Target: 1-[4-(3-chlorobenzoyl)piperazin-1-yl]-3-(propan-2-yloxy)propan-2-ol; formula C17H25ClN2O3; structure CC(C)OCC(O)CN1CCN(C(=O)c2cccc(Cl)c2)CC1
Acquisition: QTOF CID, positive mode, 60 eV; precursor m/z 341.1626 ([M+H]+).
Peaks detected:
74.0158, 3 | 75.0235, 7 | 111.0000, 100 | 129.0102, 3 | 138.9949, 84 | 182.0375, 2 | 208.0531, 3
